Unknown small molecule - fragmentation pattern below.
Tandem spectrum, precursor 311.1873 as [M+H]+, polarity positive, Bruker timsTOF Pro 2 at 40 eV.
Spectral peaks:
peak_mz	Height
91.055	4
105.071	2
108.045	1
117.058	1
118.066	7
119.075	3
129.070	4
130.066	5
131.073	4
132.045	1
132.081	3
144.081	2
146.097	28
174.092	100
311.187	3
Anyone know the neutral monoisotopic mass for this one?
310.1794
Precursor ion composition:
C18H23N4O+
What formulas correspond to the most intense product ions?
174.092 C11H12NO+, 146.097 C10H12N+, 118.066 C8H8N+
Determine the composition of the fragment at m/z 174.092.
C11H12NO+
To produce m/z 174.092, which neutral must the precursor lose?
C7H11N3
Which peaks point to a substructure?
91.055 = benzyl/tropylium
Candidate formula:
C18H22N4O
Double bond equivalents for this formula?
10
What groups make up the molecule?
lactam, aniline nitrogen, benzene ring, pyrimidine
Enter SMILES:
CC(C)c1nccc(NCc2cccc(N3CCCC3=O)c2)n1
